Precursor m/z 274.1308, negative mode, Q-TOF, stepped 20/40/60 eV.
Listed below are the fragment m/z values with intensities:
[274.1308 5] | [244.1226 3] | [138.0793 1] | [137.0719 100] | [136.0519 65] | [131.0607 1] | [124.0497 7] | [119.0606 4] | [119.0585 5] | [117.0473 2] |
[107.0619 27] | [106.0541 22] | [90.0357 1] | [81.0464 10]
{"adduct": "[M-H]-", "formula": "C13H17N5O2", "smiles": "Cc1[nH]ncc1C(=O)NCC1CCOC1c1cn[nH]c1", "name": "5-methyl-N-{[(2S,3R)-2-(1H-pyrazol-4-yl)oxolan-3-yl]methyl}-1H-pyrazole-4-carboxamide"}
